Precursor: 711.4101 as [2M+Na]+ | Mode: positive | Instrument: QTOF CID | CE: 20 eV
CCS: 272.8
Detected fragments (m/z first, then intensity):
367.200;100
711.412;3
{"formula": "C20H28N2O3"}
